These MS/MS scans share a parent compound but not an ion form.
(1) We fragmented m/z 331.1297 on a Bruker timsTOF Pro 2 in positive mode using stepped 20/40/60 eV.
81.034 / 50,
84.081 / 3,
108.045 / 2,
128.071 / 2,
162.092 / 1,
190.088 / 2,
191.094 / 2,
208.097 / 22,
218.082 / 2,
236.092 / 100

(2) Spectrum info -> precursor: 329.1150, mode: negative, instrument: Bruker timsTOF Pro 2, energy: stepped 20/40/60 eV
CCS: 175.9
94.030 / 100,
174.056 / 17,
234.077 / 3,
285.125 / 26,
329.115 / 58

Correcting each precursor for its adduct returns 330.1224 from 331.1297 as [M+H]+, 330.1223 from 329.1150 as [M-H]-.
FORMULA	C17H18N2O5
FRAGMENTS	from the [M+H]+ precursor, 236.092 C12H14NO4+, 208.097 C11H14NO3+, 81.034 C5H5O+
SMILES	O=C(O)C1CCCN(C(=O)c2ccc(Cn3ccccc3=O)o2)C1
